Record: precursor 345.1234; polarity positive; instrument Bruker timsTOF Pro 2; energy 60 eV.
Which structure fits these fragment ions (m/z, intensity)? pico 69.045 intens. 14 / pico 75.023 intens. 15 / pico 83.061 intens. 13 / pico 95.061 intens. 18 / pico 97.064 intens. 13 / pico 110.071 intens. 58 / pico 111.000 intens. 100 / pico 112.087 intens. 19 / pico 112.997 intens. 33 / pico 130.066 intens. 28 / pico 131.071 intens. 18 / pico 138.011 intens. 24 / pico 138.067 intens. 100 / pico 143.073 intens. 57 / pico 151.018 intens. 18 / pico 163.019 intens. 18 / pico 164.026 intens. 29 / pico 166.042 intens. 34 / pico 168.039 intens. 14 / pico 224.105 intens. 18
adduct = [M+H]+
precursor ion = C16H18ClN6O+
formula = C16H17ClN6O
smiles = CCc1c(C(=O)Nc2cc(C)nn2C)nnn1-c1cccc(Cl)c1
name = 1-(3-chlorophenyl)-N-(1,3-dimethyl-1H-pyrazol-5-yl)-5-ethyl-1H-1,2,3-triazole-4-carboxamide
